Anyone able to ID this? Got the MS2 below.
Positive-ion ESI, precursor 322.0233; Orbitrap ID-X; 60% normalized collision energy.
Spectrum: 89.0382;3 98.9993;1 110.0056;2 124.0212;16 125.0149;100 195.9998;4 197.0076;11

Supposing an [M+H]+ ion, M works out to 322.0233 - 1.0073 = 321.0160 Da.
Considering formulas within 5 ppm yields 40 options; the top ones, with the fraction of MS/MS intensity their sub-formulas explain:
C14H12ClN3S2 -0.3 ppm, 100%
C9H9F2N5O2S2 -1.7 ppm, 100%
C12H8FN5OS2 +1.8 ppm, 100%
Equal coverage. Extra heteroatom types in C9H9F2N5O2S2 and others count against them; C14H12ClN3S2 stands (-0.3 ppm, RDBE 10).
Given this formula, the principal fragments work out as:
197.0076 C7H7N3S2+, loss of C7H6Cl
195.9998 C7H6N3S2+, loss of C7H7Cl
125.0149 C7H6Cl+, loss of C7H7N3S2; chlorobenzyl
89.0382 C7H5+, loss of C7H8ClN3S2
Portions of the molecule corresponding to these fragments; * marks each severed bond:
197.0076 *Sc1nnc(-c2cccs2)n1C
195.9998 *Sc1nnc(-c2cccs2)n1C
125.0149 *Cc1ccccc1Cl
89.0382 *Cc1ccccc1*
It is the C14H12ClN3S2 compound drawn as Cn1c(SCc2ccccc2Cl)nnc1-c1cccs1.
